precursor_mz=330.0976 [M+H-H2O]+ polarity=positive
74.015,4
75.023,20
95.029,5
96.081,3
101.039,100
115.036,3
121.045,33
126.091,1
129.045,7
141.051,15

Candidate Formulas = C15H19F2NO4S (+1.7 ppm), C18H13N5O3 (-2.7 ppm), C12H17F4NO6 (+4.9 ppm), C12H19Cl2N7O (-5.5 ppm), C10H18ClN9OS (-10.0 ppm); 80 CHNOPSFCl formulas within 10 ppm
Formula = C15H19F2NO4S
Smiles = O=C(O)CC1CCCN(S(=O)(=O)CCc2c(F)cccc2F)C1
Instrument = Bruker timsTOF Pro 2
Collision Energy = 60 eV
Ccs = 167.2
